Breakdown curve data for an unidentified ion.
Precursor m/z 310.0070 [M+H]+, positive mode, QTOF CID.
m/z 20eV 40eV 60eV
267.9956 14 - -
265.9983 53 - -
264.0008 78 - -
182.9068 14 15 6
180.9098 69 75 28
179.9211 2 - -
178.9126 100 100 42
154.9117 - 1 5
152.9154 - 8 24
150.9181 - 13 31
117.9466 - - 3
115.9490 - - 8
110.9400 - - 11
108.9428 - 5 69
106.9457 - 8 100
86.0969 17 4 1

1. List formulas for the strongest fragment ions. 264.0008 C10H12Cl2NOS+, 178.9126 C5HCl2OS+, 150.9181 C4HCl2S+, 86.0969 C5H12N+
2. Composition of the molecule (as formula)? C11H13Cl2NO3S
3. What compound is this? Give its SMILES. CCCC(C)(NC(=O)c1cc(Cl)sc1Cl)C(=O)O
